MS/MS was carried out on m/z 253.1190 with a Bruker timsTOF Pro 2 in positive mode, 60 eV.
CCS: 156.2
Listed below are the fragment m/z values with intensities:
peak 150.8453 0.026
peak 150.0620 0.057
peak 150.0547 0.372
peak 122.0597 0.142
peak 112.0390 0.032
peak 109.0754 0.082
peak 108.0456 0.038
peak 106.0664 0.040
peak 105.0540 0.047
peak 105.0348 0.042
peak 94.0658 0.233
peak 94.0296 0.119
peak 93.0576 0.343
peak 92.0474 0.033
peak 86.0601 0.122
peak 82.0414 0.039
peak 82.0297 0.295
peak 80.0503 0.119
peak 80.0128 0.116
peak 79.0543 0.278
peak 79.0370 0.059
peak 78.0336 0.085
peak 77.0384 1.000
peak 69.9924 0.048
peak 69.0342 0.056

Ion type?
[M+H]+
Molecular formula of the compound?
C12H16N2O4
Propose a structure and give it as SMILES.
C1CCc2onc(C(=O)NCCCC(=O)O)c2C1
